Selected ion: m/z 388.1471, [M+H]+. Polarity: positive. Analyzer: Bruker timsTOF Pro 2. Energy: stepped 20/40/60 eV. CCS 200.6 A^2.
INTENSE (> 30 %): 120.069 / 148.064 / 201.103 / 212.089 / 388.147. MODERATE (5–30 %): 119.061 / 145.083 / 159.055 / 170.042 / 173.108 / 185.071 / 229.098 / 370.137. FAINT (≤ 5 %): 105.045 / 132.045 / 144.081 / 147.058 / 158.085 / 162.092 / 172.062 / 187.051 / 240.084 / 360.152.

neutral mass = 387.1394
precursor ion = C20H20F2N3O3+
fragments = 212.089 C11H12F2NO+; 201.103 C12H13N2O+; 148.064 C8H8N2O+
formula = C20H19F2N3O3
rdbe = 12
groups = lactam, aniline nitrogen, benzene ring
smiles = O=C1Cc2cc(NC3CCCN(c4ccc(OC(F)F)cc4)C3=O)ccc2N1
